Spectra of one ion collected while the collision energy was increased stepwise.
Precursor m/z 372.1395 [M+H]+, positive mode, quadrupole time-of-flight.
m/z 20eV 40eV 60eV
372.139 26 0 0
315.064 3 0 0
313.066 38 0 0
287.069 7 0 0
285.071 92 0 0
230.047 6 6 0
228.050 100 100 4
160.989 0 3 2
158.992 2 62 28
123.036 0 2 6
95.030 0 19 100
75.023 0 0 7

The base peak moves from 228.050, C10H11FNO2S+, at the lowest energy to 95.030, C6H4F+, at the highest.
Give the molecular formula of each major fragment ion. 313.066 C13H14FN2O4S+, 285.071 C12H14FN2O3S+, 228.050 C10H11FNO2S+, 158.992 C6H4FO2S+, 95.030 C6H4F+. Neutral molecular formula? C16H22FN3O4S. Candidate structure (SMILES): CCN(C)C(=O)CNC(=O)C1CCCN1S(=O)(=O)c1ccc(F)cc1. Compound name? N-ethyl-2-{[1-(4-fluorobenzenesulfonyl)pyrrolidin-2-yl]formamido}-N-methylacetamide.
